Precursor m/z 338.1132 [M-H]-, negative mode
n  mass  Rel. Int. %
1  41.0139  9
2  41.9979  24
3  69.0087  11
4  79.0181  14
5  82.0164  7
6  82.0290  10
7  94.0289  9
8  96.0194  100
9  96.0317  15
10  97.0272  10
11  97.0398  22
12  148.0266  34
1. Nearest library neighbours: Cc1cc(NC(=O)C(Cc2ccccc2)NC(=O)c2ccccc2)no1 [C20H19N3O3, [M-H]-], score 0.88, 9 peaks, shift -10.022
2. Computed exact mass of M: 339.1219
3. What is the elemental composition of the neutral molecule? C18H17N3O4
4. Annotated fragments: 148.0266 C7H4N2O2-; 97.0398 C4H5N2O-; 94.0289 C5H4NO-; 82.0290 C4H4NO-; 82.0164 C3H2N2O-; 79.0181 C5H3O-; 41.9979 CNO-
5. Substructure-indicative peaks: 41.9979 = cyanate
6. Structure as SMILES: C(=O)(NC(Cc1ccccc1)C(=O)Nc1cc(C)on1)c1ccco1
7. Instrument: Orbitrap ID-X
8. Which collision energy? 60% (normalized)
